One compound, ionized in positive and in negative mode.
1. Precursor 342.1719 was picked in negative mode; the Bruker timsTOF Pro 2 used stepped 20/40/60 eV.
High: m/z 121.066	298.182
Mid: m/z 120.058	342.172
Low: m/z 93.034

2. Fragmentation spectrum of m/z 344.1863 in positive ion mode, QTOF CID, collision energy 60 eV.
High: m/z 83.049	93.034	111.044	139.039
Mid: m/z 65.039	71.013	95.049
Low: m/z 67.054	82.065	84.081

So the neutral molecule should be 343.1792 from 342.1719 as [M-H]-; 343.1790 from 344.1863 as [M+H]+.
1. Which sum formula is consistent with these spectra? C20H25NO4
2. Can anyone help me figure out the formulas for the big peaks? from the [M+H]+ precursor, 139.039 C7H7O3+; 111.044 C6H7O2+; 93.034 C6H5O+; 83.049 C5H7O+; 65.039 C5H5+
3. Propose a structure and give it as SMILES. Cc1ccc(C)c(OC2CCN(Cc3cc(C)c(C(=O)O)o3)CC2)c1
